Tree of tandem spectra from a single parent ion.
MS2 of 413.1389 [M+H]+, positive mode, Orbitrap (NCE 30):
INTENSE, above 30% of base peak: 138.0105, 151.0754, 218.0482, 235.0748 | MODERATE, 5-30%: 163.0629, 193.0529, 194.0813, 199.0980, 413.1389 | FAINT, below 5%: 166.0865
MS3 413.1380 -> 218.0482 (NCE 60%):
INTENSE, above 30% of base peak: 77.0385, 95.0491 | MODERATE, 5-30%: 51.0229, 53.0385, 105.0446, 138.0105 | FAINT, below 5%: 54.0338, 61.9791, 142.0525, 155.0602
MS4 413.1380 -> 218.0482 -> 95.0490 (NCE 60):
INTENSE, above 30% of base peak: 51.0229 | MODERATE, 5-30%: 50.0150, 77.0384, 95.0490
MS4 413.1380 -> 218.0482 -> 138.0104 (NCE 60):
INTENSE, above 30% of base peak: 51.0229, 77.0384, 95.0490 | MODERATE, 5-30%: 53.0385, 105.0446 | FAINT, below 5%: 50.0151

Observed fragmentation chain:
C21H22ClN4O3+ -(C10H13NO3)-> C11H9ClN3+
formula: C21H21ClN4O3
smiles: COc1ccc(CC(=O)NN=Cc2c(C)nn(-c3ccccc3)c2Cl)cc1OC
